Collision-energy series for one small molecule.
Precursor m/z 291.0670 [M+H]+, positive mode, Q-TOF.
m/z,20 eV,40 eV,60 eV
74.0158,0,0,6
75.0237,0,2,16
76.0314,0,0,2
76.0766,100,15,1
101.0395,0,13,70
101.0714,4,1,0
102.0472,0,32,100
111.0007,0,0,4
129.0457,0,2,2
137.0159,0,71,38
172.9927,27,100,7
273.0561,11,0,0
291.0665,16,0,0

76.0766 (C3H10NO+) rules the low-energy spectrum, and 102.0472 (C8H6+) rules the high-energy one.
Q: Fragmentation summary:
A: 273.0561 C12H15Cl2N2O+; 172.9927 C8H7Cl2+; 137.0159 C8H6Cl+; 102.0472 C8H6+; 101.0395 C8H5+; 76.0766 C3H10NO+; 75.0237 C6H3+
Q: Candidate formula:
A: C12H16Cl2N2O2
Q: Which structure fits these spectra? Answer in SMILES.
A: CC(O)CNC(=O)NC(C)c1cc(Cl)ccc1Cl
